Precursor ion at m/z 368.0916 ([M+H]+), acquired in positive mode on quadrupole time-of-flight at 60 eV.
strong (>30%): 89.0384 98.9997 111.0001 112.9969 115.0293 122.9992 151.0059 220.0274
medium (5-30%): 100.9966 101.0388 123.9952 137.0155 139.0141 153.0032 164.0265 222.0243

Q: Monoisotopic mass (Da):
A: 367.0836
Q: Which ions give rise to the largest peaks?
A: 220.0274 C10H7ClN3O+, 115.0293 C7H3N2+, 111.0001 C6H4Cl+, 101.0388 C8H5+, 89.0384 C7H5+
Q: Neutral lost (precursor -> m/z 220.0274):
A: C8H8N2O
Q: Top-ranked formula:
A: C18H14ClN5O2
Q: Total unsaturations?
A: 14
Q: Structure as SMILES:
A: O=C1NCc2cccc(NC(=O)c3nn(-c4cccc(Cl)c4)nc3C)c21
